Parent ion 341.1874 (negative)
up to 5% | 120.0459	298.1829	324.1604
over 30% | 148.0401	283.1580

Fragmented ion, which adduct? [M-H]-
From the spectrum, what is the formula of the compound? C20H26N2O3
Please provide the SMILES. Cc1cc(OCC(N)=O)ccc1NC(=O)C12CC3CC(CC(C3)C1)C2
Which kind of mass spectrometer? Bruker timsTOF Pro 2
Energy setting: 40 eV
CCS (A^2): 193.9
